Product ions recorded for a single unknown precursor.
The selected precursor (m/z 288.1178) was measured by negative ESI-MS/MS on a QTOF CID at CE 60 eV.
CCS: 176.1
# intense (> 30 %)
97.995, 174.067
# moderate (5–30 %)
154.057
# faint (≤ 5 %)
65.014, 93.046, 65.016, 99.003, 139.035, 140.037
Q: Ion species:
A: [M-H]-
Q: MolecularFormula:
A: C15H19N3OS
Q: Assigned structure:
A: CC(C)(C)c1csc(NC(=O)CCc2cccnc2)n1
Q: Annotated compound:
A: N-(4-tert-butyl-1,3-thiazol-2-yl)-3-(pyridin-3-yl)propanamide
